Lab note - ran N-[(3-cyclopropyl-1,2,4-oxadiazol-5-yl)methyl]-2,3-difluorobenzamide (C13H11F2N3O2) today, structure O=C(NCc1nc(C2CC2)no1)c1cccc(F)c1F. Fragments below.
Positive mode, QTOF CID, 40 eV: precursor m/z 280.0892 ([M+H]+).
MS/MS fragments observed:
INTENSE (> 30 %): m/z 141.0152, 141.0245
MODERATE (5–30 %): m/z 113.0198
FAINT (≤ 5 %): m/z 213.0914
